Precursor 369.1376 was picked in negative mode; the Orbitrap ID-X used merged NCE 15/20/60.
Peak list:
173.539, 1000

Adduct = [M+Cl]-
Neutral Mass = 334.1681
Candidate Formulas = C21H22N2O2 (+0.2 ppm), C14H22N8S (-1.8 ppm), C18H23FN2O3 (-3.2 ppm); 20 CHNOPSFCl formulas within 5 ppm
Formula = C21H22N2O2
